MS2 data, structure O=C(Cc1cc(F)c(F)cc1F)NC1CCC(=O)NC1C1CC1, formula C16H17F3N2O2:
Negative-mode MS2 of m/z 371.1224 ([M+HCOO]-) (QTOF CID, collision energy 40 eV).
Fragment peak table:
strong (>30%): 145.0269 [C7H4F3-] 168.0254
medium (5-30%): 167.0176 305.1118 168.0301 169.0329 305.1180
CCS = 180.7
